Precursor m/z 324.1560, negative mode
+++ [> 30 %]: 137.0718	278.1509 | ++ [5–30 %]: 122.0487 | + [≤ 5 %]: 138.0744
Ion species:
[M+HCOO]-
Monoisotopic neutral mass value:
279.1583
Elemental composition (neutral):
C14H21N3O3
Which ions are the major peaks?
278.1509 C14H20N3O3-, 137.0718 C7H9N2O-, 122.0487 C6H6N2O-
Identify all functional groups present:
methoxy, urea, pyridine
Structural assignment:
COc1ncc(C)cc1NC(=O)NC1(C)CCOCC1
Which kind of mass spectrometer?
Bruker timsTOF Pro 2
Energy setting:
20 eV
CCS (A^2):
181.9
